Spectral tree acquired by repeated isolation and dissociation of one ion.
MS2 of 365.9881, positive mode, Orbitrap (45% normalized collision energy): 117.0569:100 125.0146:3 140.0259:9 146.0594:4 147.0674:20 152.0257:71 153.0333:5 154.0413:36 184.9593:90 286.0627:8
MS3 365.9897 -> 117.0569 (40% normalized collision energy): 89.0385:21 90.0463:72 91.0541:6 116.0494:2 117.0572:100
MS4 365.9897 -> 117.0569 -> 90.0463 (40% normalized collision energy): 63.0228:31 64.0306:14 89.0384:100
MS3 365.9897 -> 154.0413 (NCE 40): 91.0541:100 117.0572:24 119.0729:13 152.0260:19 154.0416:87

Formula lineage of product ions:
C16H14BrClNO2+ -(C8H7BrClO2)-> C8H7N+ -(CHN)-> C7H6+
C16H14BrClNO2+ -(C8H5BrO2)-> C8H9ClN+
PRECURSOR_TYPE: [M+H]+
Assigned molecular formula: C16H13BrClNO2
Annotation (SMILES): c1(Cl)cccc(C)c1N1Cc2cc(Br)ccc2OCC1=O
